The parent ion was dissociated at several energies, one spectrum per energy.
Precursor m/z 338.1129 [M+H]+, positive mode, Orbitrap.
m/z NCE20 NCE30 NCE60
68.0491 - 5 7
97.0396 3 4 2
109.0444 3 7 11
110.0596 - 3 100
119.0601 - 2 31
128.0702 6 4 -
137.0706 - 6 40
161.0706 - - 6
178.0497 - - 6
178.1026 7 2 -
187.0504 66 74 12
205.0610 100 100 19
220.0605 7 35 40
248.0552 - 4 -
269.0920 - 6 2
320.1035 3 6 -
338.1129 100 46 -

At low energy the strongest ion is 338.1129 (C18H16N3O4+), but at high energy 110.0596 (C6H8NO+) outgrows it.
- Deduce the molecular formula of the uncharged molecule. C18H15N3O4
- Compound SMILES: Cc1ccc2ncc(C(=O)Nc3ccc4c(c3)OCCO4)c(=O)n2c1
